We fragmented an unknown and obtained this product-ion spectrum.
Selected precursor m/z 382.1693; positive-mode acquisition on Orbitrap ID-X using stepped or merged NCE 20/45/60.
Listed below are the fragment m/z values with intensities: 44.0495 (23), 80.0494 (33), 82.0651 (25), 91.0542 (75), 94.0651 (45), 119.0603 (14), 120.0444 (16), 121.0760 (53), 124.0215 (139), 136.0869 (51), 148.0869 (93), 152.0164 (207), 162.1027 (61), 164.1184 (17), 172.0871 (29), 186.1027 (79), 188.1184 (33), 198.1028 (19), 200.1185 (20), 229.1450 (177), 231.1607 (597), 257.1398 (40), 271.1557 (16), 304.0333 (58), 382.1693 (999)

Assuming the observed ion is [M+H]+, M is 382.1693 - 1.0073 = 381.1620 Da.
Candidate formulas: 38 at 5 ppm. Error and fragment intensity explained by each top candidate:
C20H23N5OS -0.8 ppm, 97%
C17H21F2N5O3 +2.0 ppm, 79%
C17H24FN5O2S -3.8 ppm, 97%
Candidate C20H23N5OS preferred (-0.8 ppm, RDBE 12); candidates such as C17H24FN5O2S achieve the same coverage only with more heteroatom kinds.
Assigned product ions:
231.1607 C13H19N4+, loss of C7H5NOS
229.1450 C13H17N4+, loss of C7H7NOS
186.1027 C11H12N3+, loss of C9H12N2OS
162.1027 C9H12N3+, loss of C11H12N2OS
152.0164 C7H6NOS+, loss of C13H18N4
148.0869 C8H10N3+, loss of C12H14N2OS
124.0215 C6H6NS+, loss of C14H18N4O
Fragmentation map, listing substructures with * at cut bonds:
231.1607 *N1CC2CN(c3ccc(C4CC4)nn3)CC2C1
229.1450 *N1CC2CN(c3ccc(C4CC4)nn3)CC2C1
186.1027 *C1CN(c2ccc(C3CC3)nn2)CC1*
162.1027 *CN(C*)c1ccc(C2CC2)nn1
Note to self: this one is C1C2CN(C(=O)CSc3ccncc3)CC2CN1c1ccc(C2CC2)nn1, C20H23N5OS.
